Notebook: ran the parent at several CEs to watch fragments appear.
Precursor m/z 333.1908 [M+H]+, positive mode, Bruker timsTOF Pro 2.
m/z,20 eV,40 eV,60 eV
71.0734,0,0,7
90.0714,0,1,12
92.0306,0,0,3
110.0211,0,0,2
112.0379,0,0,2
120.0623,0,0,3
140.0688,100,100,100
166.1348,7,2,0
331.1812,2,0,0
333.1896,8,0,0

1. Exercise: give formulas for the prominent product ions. 140.0688 C5H9F3N+
2. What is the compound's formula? C15H23F3N4O
3. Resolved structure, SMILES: c1[nH]nc(C)c1C1CCN(C(=O)C(C)N(C)CC(F)(F)F)CC1
